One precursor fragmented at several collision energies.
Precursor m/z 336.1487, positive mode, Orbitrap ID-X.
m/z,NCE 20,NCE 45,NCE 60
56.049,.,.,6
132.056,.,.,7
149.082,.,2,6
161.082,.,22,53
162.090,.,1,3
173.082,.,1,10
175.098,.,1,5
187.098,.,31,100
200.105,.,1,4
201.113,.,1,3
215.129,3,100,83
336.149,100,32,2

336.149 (C15H22N5O2S+) rules the low-energy spectrum, and 187.098 (C10H11N4+) rules the high-energy one.
{"adduct": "[M+H]+", "formula": "C15H21N5O2S", "smiles": "O=S(=O)(NC1CCCN(c2ncnc3c2ccn3C)C1)C1CC1"}
